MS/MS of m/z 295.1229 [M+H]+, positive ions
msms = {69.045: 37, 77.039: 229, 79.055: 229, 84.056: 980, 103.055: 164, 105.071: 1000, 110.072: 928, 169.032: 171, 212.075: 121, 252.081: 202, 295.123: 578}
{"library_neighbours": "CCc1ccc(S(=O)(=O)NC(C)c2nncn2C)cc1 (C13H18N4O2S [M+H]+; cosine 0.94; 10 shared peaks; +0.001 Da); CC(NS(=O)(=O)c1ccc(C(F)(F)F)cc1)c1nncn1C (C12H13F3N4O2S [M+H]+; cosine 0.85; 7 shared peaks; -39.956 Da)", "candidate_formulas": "C21H14N2 (-0.3 ppm), C10H19FN4O3S (-1.9 ppm), C13H18N4O2S (+2.0 ppm), C6H18F3N6O2P (-8.4 ppm); 31 CHNOPSFCl formulas within 10 ppm", "formula": "C13H18N4O2S", "fragments": "212.075 C10H14NO2S+; 169.032 C8H9O2S+; 110.072 C5H8N3+; 105.071 C8H9+; 103.055 C8H7+; 84.056 C3H6N3+; 77.039 C6H5+", "diagnostic_ions": "77.039 = phenyl", "rdbe": "7", "groups": "sulfonamide; benzene ring", "smiles": "n1cn(C)c(C(C)NS(=O)(=O)c2cc(C)ccc2C)n1", "instrument": "Bruker timsTOF Pro 2", "collision_energy": "20/40/60 eV combined", "ccs": "166.7"}
